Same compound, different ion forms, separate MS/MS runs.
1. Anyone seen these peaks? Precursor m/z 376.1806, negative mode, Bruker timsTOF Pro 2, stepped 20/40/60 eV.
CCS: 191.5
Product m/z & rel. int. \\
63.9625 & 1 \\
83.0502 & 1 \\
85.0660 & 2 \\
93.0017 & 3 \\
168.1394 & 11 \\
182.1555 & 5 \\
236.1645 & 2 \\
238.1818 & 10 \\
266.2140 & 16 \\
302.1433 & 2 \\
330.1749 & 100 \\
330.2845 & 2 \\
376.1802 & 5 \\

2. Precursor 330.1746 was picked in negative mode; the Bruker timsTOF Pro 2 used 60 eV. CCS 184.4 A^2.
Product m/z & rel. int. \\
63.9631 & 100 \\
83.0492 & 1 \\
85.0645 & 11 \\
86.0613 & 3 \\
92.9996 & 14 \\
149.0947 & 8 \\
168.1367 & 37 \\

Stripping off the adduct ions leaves 331.1824 from 376.1806 as [M+HCOO]-; 331.1819 from 330.1746 as [M-H]-.
1. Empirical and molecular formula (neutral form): C16H29NO4S
2. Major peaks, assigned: from the [M-H]- precursor, 86.0613 C4H8NO-; 85.0645 C5H9O-; 63.9631 O2S-
3. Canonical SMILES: O=C(CCCC1CCCCC1)NCC1(O)CCS(=O)(=O)CC1
